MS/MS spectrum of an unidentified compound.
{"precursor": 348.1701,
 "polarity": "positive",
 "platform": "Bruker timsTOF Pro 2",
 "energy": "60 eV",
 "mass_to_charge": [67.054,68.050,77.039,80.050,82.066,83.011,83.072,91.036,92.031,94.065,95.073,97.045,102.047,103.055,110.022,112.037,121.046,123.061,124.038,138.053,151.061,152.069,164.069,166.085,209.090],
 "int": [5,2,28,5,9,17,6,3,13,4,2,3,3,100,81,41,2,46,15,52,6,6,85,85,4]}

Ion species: [M+H]+. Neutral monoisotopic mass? 347.1621. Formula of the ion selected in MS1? C16H22F4N3O+. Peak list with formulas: 166.085 C7H11F3N+, 164.069 C7H9F3N+, 138.053 C5H7F3N+, 110.022 C3H3F3N+, 103.055 C8H7+. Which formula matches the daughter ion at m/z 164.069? C7H9F3N+. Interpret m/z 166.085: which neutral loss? C9H11FN2O. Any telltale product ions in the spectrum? 77.039 = phenyl. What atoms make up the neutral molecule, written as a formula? C16H21F4N3O. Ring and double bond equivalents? 6. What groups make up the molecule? tertiary amine, urea, benzene ring, pyrrolidine, trifluoromethyl, aryl fluoride. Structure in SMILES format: CC(NC(=O)NCC1CCN(CC(F)(F)F)C1)c1cccc(F)c1.
